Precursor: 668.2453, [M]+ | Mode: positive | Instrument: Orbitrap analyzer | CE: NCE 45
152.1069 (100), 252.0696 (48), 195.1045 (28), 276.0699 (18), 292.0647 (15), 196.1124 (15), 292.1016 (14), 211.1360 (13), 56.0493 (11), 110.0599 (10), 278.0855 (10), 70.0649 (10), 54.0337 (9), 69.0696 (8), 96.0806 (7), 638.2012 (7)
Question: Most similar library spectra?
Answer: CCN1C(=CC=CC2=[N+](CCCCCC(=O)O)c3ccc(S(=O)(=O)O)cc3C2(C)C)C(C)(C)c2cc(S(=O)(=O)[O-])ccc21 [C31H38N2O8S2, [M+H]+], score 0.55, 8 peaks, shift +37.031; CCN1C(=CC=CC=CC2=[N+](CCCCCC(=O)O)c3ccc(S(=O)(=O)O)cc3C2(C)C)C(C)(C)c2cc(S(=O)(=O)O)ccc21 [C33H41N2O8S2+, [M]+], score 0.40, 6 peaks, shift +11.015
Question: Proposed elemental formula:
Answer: C34H42N3O7S2+
Question: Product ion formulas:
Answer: 292.1016 C15H18NO3S+; 276.0699 C14H14NO3S+; 252.0696 C12H14NO3S+; 152.1069 C9H14NO+; 56.0493 C3H6N+
Question: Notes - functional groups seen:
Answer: amide; aniline nitrogen; sulfonic acid; benzene ring; alkyne
Question: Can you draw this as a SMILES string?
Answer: C#CCNC(=O)CCCCC[N+]1=C(C=CC=C2N(CC)c3ccc(S(=O)(=O)O)cc3C2(C)C)C(C)(C)c2cc(S(=O)(=O)O)ccc21
Question: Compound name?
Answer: Cy3-YNE
